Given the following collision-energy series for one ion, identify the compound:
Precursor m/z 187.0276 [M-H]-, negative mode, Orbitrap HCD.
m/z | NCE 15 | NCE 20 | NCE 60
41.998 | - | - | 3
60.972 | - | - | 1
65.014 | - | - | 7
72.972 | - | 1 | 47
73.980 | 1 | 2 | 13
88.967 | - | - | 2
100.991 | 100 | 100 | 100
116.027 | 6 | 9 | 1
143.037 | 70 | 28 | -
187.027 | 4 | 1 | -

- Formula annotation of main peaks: 143.037 C6H8ClN2-; 100.991 C3H2ClN2-
- Composition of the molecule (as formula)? C7H9ClN2O2
- Structure, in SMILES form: CC(C)n1ncc(Cl)c1C(=O)O
